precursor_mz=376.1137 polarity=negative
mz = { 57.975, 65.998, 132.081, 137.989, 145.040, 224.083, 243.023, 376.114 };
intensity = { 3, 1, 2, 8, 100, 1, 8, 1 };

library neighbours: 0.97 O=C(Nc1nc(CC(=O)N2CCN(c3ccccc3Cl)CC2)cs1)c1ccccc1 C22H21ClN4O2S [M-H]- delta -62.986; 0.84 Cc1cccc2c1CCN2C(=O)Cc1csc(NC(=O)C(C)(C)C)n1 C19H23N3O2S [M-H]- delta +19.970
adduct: [M-H]-
formula: C21H19N3O2S
precursor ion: C21H18N3O2S-
fragments: 243.023 C12H7N2O2S-; 137.989 C5H2N2OS-
groups: amide; benzene ring; thiazole
smiles: O=C(Nc1nc(CC(=O)N2CCCc3ccccc32)cs1)c1ccccc1
instrument: Orbitrap ID-X
collision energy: NCE 60%
